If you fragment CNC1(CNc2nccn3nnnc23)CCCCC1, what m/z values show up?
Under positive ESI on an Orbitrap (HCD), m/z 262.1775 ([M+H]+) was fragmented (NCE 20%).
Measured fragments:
<peaks>
- 84.0553: 15%
- 95.0852: 8% (C7H11+)
- 109.0506: 7%
- 112.1118: 100% (C7H14N+)
- 123.0663: 15%
- 126.1275: 6% (C8H16N+)
- 203.1291: 13%
- 207.1604: 2%
- 234.1714: 5%
- 262.1776: 6% (C12H20N7+)
</peaks>
